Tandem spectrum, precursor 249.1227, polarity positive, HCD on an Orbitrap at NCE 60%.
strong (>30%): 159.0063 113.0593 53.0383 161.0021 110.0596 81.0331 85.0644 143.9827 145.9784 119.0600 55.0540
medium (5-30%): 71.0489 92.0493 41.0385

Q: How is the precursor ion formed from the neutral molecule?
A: [M+H-H2O]+
Q: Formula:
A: C13H18N2O4
Q: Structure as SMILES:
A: COCC(C)(CC(=O)O)NC(=O)c1cccc(C)n1
